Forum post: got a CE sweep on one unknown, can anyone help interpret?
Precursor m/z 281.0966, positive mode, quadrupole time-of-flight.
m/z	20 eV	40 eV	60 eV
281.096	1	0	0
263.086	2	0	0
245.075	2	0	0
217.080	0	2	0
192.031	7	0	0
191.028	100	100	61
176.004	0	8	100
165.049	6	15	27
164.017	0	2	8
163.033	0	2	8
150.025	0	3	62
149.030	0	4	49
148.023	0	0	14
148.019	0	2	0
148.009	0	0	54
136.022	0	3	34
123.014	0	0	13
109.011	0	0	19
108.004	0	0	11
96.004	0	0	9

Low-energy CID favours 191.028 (C9H7N2OS+), whereas high-energy CID favours 176.004 (C8H4N2OS+).
{"adduct": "[M+H]+", "fragments": "191.028 C9H7N2OS+; 176.004 C8H4N2OS+; 165.049 C8H9N2S+; 150.025 C7H6N2S+; 148.023 C8H6NS+; 148.009 C7H4N2S+", "formula": "C13H16N2O3S", "smiles": "Cn1c(=NC(=O)C(O)C(C)(C)O)sc2ccccc21"}
